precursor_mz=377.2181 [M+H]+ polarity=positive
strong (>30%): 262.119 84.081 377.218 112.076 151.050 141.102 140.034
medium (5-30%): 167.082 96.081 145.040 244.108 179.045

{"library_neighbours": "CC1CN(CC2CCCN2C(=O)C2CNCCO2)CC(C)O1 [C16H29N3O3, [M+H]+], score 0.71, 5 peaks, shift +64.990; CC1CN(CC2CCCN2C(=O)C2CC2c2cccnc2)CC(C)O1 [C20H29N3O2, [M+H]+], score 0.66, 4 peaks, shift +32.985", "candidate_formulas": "C17H30F2N4OS (0.0 ppm), C19H28N4O4 (-0.6 ppm), C22H27F3N2 (-4.8 ppm); 24 CHNOPSFCl formulas within 5 ppm", "formula": "C19H28N4O4", "groups": "amide, tertiary amine, pyridine, morpholine, pyrrolidine", "smiles": "CC1CN(CC2CCCN2C(=O)CNC(=O)c2ncccc2O)CC(C)O1", "instrument": "Orbitrap ID-X", "collision_energy": "NCE 20/45/60 merged"}
